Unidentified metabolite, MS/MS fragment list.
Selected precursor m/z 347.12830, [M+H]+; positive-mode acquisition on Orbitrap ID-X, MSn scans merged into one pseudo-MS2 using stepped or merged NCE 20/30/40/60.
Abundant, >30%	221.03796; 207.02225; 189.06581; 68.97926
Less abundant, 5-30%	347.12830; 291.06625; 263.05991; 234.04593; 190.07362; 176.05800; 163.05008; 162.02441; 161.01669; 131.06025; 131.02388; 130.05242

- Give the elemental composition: C15H18N6O2S
- Putative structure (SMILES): COC(=O)c1cccn2cc(CSc3nnnn3C(C)(C)C)nc12
